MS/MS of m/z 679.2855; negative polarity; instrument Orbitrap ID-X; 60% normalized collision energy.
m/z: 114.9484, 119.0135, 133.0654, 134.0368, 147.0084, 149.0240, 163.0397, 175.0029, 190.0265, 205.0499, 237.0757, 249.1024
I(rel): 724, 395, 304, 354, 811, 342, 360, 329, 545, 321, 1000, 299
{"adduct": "[M+HCOO]-", "formula": "C35H42N2O9", "precursor_ion": "C36H43N2O11-", "np_class": "Alkaloids; Tryptophan alkaloids", "smiles": "COC(=O)C1C2CC3c4[nH]c5cc(OC)ccc5c4CCN3CC2CC(OC(=O)C=Cc2cc(OC)c(OC)c(OC)c2)C1OC", "name": "rescinnamine", "reported_from": "Rauvolfia serpentina, Vinca major, Rauvolfia mannii, Rauvolfia volkensii and others"}
